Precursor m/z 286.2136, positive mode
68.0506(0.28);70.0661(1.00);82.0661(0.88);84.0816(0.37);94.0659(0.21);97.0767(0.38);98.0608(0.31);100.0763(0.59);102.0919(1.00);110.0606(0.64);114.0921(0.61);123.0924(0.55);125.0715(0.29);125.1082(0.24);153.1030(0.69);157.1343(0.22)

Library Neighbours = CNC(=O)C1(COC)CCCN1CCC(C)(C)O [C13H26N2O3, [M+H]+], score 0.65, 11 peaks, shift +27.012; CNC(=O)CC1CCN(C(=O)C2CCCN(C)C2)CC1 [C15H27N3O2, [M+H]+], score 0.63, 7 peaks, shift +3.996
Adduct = [M+H]+
Formula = C14H27N3O3
Smiles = COCCN1CCN(C(C)C(=O)N(C)C(C)C)CC1=O
Instrument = Bruker timsTOF Pro 2
Collision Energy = 60 eV
Ccs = 169.3
